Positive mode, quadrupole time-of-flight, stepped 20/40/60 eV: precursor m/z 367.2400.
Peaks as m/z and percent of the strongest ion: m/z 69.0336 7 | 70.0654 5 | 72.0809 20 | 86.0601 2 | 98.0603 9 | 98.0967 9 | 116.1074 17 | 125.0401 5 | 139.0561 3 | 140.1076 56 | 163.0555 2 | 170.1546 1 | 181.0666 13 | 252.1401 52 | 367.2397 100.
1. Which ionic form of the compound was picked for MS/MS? [M+H]+
2. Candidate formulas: C20H31FN2O3 (+2.3 ppm), C18H33F3N2S (+2.9 ppm), C20H34ClF3 (+7.1 ppm), C15H29F3N6O (-7.6 ppm); 32 CHNOPSFCl formulas within 10 ppm
3. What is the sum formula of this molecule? C20H31FN2O3
4. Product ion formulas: 252.1401 C14H19FNO2+, 181.0666 C10H10FO2+, 140.1076 C8H14NO+, 116.1074 C6H14NO+, 98.0967 C6H12N+, 98.0603 C5H8NO+, 72.0809 C4H10N+, 69.0336 C4H5O+
5. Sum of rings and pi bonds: 6
6. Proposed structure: C1(C)CN(C(C)(C)CNC(=O)CCCOc2ccccc2F)CC(C)O1
